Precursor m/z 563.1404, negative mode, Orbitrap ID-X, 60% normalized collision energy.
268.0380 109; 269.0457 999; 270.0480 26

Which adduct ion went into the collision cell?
[M-H]-
Candidate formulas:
C26H28O14 (-0.4 ppm), C16H34ClN8O6PS2 (+1.4 ppm), C21H31ClFN6O5PS (-1.8 ppm), C22H31Cl2FN6O4S (-2.1 ppm); 392 CHNOPSFCl formulas within 5 ppm
Formula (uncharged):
C26H28O14
For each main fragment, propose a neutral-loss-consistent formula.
269.0457 C15H9O5-; 268.0380 C15H8O5-
NP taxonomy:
Shikimates and Phenylpropanoids; Flavonoids
Detected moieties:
phenol; alcohol; glycoside; benzene ring
Translate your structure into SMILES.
O=c1cc(-c2ccc(O)cc2)oc2cc(OC3OC(CO)C(O)C(O)C3OC3OCC(O)(CO)C3O)cc(O)c12
Q: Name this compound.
apiin
